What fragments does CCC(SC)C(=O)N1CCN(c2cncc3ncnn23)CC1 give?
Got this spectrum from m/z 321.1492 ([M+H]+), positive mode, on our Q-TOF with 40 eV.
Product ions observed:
m/z 89.0424 / 61 (C4H9S+), 107.0617 / 4, 108.0560 / 3, 109.0512 / 22, 109.0765 / 3, 121.0513 / 3 (C5H5N4+), 124.0761 / 5 (C7H10NO+), 134.0587 / 4 (C8H8NO+), 135.0666 / 5, 136.0872 / 4, 148.0624 / 7 (C6H6N5+), 161.0691 / 4, 162.0777 / 32 (C7H8N5+), 176.0937 / 8 (C8H10N5+), 186.0945 / 4 (C9H16NOS+), 205.1204 / 100 (C9H13N6+)
